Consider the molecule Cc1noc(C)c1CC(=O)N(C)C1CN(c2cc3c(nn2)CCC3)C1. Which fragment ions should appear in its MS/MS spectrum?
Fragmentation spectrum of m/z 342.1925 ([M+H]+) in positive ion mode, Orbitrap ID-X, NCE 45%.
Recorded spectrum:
strong (>30%): 174.1026
medium (5-30%): 342.1922 227.1292 205.1448 148.0868
weak (<5%): 258.1476 230.1163 207.1128 192.1131 162.1026 146.0712 110.0599 88.0756 70.0650 44.0495
